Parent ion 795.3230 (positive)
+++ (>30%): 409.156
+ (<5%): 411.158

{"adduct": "[2M+Na]+", "formula": "C21H26N2O3S", "precursor_ion": "C42H52N4NaO6S2+", "fragments": "409.156 C21H26N2NaO3S+", "instrument": "Bruker timsTOF Pro 2", "collision_energy": "40 eV", "ccs": "289.8"}
